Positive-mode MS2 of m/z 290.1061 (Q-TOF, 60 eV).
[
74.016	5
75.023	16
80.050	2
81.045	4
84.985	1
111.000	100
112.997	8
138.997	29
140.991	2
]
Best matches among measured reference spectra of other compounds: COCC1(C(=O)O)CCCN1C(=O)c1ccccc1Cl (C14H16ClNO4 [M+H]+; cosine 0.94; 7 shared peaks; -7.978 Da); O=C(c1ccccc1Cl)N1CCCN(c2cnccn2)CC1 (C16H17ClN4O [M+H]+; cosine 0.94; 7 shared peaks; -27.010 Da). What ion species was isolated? [M+H]+. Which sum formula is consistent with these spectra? C15H16ClN3O. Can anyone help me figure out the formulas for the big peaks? 111.000 C6H4Cl+, 75.023 C6H3+, 74.016 C6H2+. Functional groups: amide; benzene ring; piperidine; pyrazole; aryl chloride. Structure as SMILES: O=C(c1ccc(Cl)cc1)N1CCCCC1c1cn[nH]c1.
